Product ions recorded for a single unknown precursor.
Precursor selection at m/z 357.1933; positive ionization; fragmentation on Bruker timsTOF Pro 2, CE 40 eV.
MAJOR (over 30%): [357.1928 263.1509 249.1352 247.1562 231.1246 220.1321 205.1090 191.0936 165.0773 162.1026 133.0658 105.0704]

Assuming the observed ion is [M+H]+, M is 357.1933 - 1.0073 = 356.1860 Da.
Q: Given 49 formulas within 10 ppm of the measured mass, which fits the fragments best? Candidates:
C12H24N10OS +1.4 ppm, 100%
C19H24N4O3 +3.3 ppm, 100%
C13H25N8O2P +6.2 ppm, 100%
C14H22F2N8O -6.9 ppm, 100%
Fragment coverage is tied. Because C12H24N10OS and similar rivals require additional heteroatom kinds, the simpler C19H24N4O3 is chosen (+3.3 ppm; RDBE 10).
Fragment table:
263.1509 C13H19N4O2+, loss of C6H6O
249.1352 C12H17N4O2+, loss of C7H8O
165.0773 C7H9N4O+, loss of C12H16O2
133.0658 C9H9O+, loss of C10H16N4O2
105.0704 C8H9+, loss of C11H16N4O3
Fragments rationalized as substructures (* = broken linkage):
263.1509 *CC1CN(c2ccc(C(=O)NC)nn2)CC(C)(C)O1
249.1352 *C1CN(c2ccc(C(=O)NC)nn2)CC(C)(C)O1
133.0658 *CC(*)COc1ccccc1
Here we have 6-[2,2-dimethyl-6-(phenoxymethyl)morpholin-4-yl]-N-methylpyridazine-3-carboxamide, C19H24N4O3, whose SMILES is c1cccc(OCC2CN(c3ccc(C(=O)NC)nn3)CC(C)(C)O2)c1.
